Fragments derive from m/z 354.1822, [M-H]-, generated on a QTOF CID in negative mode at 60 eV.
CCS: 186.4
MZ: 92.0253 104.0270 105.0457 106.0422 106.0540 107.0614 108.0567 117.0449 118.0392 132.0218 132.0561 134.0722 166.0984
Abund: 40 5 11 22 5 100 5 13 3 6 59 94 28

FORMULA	C20H25N3O3
GROUPS	amide, methoxy, benzene ring, pyrrolidine, imidazole
SMILES	CC=CCOc1cccc(CC(=O)N2CC(OC)CC2c2ncc[nH]2)c1
NAME	2-[3-(but-2-en-1-yloxy)phenyl]-1-[(4R)-2-(1H-imidazol-2-yl)-4-methoxypyrrolidin-1-yl]ethan-1-one
